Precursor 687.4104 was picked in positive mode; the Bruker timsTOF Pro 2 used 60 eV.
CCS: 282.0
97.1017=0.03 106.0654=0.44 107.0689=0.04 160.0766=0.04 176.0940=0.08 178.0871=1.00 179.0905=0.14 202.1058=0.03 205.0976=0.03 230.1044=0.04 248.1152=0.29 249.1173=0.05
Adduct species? [2M+H]+
What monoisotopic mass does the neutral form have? 343.2008
Q: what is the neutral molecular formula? C18H25N5O2
Calculated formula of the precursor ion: C36H51N10O4+
Structural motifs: amide; benzene ring
Annotated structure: CC(OC1CCCCCC1)C(=O)Nc1ccc(Cc2nnn[nH]2)cc1
